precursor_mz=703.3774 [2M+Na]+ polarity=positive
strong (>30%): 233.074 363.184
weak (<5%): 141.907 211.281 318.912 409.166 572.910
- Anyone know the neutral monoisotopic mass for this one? 340.1933
- Proposed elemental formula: C16H28N4O2S
- Instrument: Bruker timsTOF Pro 2
- Collision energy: 40 eV
- Collision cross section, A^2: 268.7
